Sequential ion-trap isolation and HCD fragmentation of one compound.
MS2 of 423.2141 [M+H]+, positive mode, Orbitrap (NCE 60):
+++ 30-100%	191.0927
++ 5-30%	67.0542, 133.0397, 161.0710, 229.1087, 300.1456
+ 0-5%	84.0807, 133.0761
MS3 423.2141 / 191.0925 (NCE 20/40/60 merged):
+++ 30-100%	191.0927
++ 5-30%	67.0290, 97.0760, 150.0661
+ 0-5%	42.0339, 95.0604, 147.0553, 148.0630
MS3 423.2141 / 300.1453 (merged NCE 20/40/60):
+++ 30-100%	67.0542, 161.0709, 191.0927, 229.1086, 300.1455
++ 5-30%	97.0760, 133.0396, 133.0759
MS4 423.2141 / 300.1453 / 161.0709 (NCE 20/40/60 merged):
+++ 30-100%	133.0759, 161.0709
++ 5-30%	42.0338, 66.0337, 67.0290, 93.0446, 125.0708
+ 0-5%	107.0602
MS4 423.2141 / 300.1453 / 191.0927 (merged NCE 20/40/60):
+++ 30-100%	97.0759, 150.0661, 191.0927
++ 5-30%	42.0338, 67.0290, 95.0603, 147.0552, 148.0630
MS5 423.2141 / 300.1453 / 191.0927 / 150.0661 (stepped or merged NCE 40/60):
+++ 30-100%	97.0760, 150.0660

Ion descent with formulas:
C22H27N6O3+, minus C13H16N2O2 gives C9H11N4O+
C22H27N6O3+, minus C7H9NO gives C15H18N5O2+, minus C6H9N3O gives C9H9N2O+
C22H27N6O3+, minus C7H9NO gives C15H18N5O2+, minus C6H7NO gives C9H11N4O+, minus C2H3N gives C7H8N3O+
{"formula": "C22H26N6O3", "smiles": "COc1ccccc1NC(=O)N1CCC(n2nc(-n3nc(C)cc3C)ccc2=O)CC1"}
